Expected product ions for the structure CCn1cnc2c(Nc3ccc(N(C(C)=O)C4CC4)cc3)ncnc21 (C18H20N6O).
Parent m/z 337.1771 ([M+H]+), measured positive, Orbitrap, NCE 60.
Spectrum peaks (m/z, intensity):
- 210.078 | 32 [C11H8N5+]
- 211.086 | 9
- 225.089 | 34
- 228.088 | 10
- 238.109 | 100 [C13H12N5+]
- 253.120 | 37 [C13H13N6+]
- 267.136 | 18 [C14H15N6+]
- 279.136 | 24 [C15H15N6+]
